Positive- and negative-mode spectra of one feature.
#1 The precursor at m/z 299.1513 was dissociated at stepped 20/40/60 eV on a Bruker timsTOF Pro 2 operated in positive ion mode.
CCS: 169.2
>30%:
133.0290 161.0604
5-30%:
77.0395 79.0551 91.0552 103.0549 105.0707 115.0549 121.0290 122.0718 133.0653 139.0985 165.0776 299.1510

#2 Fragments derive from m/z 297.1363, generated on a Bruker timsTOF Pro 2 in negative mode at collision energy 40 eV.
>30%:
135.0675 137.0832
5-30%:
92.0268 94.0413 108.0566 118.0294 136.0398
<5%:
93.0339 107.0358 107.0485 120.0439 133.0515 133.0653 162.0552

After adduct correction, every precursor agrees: 298.1440 from 299.1513 as [M+H]+; 298.1436 from 297.1363 as [M-H]-.
Formula: C16H18N4O2
Fragments: from the [M+H]+ precursor, 165.0776 C7H9N4O+, 161.0604 C10H9O2+, 139.0985 C6H11N4+, 133.0290 C8H5O2+, 105.0707 C8H9+
Smiles: C=CCOc1ccccc1C(=O)N1CCC(c2nnc[nH]2)C1
